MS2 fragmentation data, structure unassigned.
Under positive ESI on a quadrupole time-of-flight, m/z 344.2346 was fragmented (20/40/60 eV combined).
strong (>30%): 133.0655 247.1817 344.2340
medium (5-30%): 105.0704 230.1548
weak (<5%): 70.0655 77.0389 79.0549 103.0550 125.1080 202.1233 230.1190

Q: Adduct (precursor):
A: [M+H]+
Q: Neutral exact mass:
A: 343.2260
Q: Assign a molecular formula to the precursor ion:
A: C20H30N3O2+
Q: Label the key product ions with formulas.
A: 247.1817 C15H23N2O+, 230.1548 C15H20NO+, 202.1233 C13H16NO+, 133.0655 C9H9O+, 105.0704 C8H9+, 103.0550 C8H7+, 79.0549 C6H7+, 70.0655 C4H8N+
Q: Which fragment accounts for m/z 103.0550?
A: C8H7+
Q: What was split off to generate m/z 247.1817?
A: C5H7NO
Q: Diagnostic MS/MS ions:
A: 77.0389 = phenyl; 70.0655 = pyrrolinium (proline/pyrrolidine immonium)
Q: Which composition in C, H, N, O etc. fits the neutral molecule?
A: C20H29N3O2
Q: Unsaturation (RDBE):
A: 8
Q: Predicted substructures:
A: amide, secondary amine, benzene ring, piperidine, pyrrolidine
Q: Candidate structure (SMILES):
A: CCc1ccc(C(=O)N2CCCC(CNC(=O)C3CCCN3)C2)cc1
